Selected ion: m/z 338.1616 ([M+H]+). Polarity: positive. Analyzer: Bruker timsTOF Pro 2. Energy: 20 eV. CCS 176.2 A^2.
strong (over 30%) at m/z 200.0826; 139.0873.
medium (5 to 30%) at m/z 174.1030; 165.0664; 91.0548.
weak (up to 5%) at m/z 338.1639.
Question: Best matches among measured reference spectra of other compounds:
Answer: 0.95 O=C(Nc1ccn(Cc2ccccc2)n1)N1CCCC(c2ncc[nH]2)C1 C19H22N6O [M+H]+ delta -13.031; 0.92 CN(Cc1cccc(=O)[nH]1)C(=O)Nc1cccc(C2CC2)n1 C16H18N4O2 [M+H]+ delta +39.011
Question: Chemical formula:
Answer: C18H19N5O2
Question: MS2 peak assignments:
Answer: 200.0826 C11H10N3O+; 174.1030 C10H12N3+; 165.0664 C8H9N2O2+; 139.0873 C7H11N2O+; 91.0548 C7H7+
Question: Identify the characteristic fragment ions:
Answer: 91.0548 = benzyl/tropylium
Question: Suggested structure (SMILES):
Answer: Cc1ccn(C)c(=O)c1NC(=O)Nc1ccn(Cc2ccccc2)n1
Question: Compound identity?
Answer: 3-(1-benzyl-1H-pyrazol-3-yl)-1-(1,4-dimethyl-2-oxo-1,2-dihydropyridin-3-yl)urea
